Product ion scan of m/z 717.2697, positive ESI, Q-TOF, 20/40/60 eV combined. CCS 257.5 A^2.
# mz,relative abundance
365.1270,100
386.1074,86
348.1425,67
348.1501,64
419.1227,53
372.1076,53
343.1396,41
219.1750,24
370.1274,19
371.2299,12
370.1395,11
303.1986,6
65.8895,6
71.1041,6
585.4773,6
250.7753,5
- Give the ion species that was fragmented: [2M+Na]+
- Molecular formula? C18H22ClN3O2
- Present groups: amide; benzene ring; pyrazole; aryl chloride
- Predicted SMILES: Cc1nn(C)c(C)c1C(=O)Nc1cc(Cl)ccc1OC1CCCC1
